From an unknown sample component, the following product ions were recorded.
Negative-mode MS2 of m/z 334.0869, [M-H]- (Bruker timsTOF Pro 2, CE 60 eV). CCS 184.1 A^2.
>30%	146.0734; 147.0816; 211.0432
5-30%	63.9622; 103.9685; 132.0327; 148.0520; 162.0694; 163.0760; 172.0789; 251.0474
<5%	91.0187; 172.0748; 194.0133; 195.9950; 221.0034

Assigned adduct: [M-H]-. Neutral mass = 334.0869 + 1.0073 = 335.0942 Da.
Got 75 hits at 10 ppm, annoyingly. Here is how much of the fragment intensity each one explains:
C15H17N3O4S +0.6 ppm, 98%
C10H18ClN7O2S +3.1 ppm, 100%
C9H18N7O3PS +3.7 ppm, 100%
Equal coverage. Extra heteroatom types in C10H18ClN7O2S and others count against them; C15H17N3O4S stands (+0.6 ppm, RDBE 9).
Proposed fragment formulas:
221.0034 C9H5N2O3S-, loss of C6H11NO
211.0432 C10H11O3S-, loss of C5H5N3O
147.0816 C10H11O-, loss of C5H5N3O3S
63.9622 O2S-, loss of C15H16N3O2
Fragment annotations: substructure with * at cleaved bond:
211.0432 *S(=O)(=O)c1ccc2c(c1)CC(C)(C)O2
147.0816 *c1ccc2c(c1)CC(C)(C)O2
Output: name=N-(5-cyclopropyl-1,2,4-oxadiazol-3-yl)-2,2-dimethyl-2,3-dihydro-1-benzofuran-5-sulfonamide; formula=C15H17N3O4S; smiles=CC1(C)Cc2cc(S(=O)(=O)Nc3noc(C4CC4)n3)ccc2O1
